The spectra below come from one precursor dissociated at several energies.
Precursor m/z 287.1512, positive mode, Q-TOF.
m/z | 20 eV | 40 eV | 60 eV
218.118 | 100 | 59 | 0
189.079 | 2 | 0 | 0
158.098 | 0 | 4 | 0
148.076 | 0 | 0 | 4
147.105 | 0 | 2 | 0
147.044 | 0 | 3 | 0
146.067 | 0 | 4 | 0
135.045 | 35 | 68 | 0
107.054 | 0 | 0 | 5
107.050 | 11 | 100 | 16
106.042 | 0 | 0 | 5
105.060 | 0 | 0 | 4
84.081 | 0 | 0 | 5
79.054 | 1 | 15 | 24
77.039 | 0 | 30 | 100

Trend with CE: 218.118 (C13H16NO2+) dominant early, 77.039 (C6H5+) dominant late.
PRECURSOR_TYPE: [M+H]+. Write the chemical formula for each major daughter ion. 218.118 C13H16NO2+; 135.045 C8H7O2+; 107.050 C7H7O+; 79.054 C6H7+; 77.039 C6H5+. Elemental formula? C15H18N4O2. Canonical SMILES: C1CC(Cn2ccnn2)N(C(=O)c2ccoc2C2CC2)C1. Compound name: 1-{[(2S)-1-(2-cyclopropylfuran-3-carbonyl)pyrrolidin-2-yl]methyl}-1H-1,2,3-triazole.
